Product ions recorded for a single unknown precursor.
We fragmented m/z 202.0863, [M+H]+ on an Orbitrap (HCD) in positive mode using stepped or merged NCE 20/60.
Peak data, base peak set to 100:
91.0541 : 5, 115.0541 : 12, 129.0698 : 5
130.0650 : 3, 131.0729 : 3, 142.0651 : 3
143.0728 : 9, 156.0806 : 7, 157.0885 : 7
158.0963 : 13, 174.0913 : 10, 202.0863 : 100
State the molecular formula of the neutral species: C12H11NO2
Annotated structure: Cc1nc2ccccc2c(C(=O)O)c1C
